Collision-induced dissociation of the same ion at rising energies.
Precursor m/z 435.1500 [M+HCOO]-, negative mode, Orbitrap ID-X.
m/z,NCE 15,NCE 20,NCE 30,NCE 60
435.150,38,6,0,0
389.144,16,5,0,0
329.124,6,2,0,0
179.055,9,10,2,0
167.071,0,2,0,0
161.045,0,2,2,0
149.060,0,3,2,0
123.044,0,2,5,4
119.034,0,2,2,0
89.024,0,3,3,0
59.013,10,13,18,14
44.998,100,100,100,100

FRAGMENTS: 389.144 C17H25O10-; 59.013 C2H3O2-; 44.998 CHO2-
FORMULA: C17H26O10
SMILES: CC(=O)OC1(C)CCC2(O)C=COC(OC3OC(CO)C(O)C(O)C3O)C21
NAME: reptoside
